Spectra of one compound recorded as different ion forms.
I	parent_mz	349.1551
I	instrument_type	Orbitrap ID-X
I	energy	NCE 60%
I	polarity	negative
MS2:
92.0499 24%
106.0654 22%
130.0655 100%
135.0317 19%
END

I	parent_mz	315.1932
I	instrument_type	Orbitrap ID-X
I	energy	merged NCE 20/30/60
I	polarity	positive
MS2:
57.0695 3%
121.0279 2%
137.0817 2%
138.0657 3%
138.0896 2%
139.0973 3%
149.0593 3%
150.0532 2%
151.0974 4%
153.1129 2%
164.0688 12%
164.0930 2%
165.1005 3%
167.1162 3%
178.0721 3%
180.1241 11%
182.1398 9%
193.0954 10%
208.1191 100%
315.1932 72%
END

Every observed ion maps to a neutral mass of 314.1857 from 349.1551 as [M+Cl]-; 314.1859 from 315.1932 as [M+H]+.
FORMULA	C16H22N6O
FRAGMENTS	from the [M+Cl]- precursor, 92.0499 C6H6N-
SMILES	O=C(Nc1ccccc1C)Nc1cnc(N(C)C)nc1N(C)C
